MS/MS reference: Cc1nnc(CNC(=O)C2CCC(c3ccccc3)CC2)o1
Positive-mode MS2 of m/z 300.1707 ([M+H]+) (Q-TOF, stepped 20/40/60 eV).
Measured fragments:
+++ [> 30 %] at m/z 91.055 [C7H7+] / 159.117 [C12H15+].
++ [5–30 %] at m/z 81.070 [C6H9+] / 85.040 [C3H5N2O+] / 114.067 [C4H8N3O+] / 117.070 [C9H9+].
+ [≤ 5 %] at m/z 300.172 [C17H22N3O2+].
